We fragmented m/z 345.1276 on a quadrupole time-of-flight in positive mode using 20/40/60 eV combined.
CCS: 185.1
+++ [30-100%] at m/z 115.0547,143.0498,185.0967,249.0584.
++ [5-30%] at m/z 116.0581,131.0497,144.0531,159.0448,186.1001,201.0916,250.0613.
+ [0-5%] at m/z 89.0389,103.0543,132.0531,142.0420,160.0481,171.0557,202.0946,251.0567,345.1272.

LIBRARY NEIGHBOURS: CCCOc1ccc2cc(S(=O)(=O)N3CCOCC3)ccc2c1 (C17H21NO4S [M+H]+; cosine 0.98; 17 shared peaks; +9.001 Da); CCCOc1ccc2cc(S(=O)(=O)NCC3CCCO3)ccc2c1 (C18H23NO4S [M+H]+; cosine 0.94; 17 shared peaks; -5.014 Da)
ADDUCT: [M+H]+
CANDIDATE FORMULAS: C18H20N2O3S (+2.5 ppm), C13H18F2N6OS (-8.0 ppm), C18H17FN2O4 (+9.0 ppm); 81 CHNOPSFCl formulas within 10 ppm
FORMULA: C18H20N2O3S
SMILES: CCCOc1ccc2cc(S(=O)(=O)n3nc(C)cc3C)ccc2c1
NAME: 3,5-dimethyl-1-[(6-propoxynaphthalen-2-yl)sulfonyl]-1H-pyrazole
